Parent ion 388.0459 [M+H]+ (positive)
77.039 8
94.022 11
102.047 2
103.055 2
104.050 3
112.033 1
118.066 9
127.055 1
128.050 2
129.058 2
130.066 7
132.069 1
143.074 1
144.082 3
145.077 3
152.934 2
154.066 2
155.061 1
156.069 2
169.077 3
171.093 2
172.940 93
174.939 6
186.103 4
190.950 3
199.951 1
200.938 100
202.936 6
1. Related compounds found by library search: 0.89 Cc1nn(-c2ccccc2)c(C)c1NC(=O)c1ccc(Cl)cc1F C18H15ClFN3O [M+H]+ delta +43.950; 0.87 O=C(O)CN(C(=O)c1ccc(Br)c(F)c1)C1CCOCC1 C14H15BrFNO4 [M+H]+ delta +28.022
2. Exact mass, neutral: 387.0383
3. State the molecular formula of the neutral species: C18H15BrFN3O
4. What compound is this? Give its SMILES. Cc1nn(-c2ccccc2)c(C)c1NC(=O)c1ccc(Br)c(F)c1
5. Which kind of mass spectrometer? Bruker timsTOF Pro 2
6. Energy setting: 60 eV
7. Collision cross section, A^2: 189.1
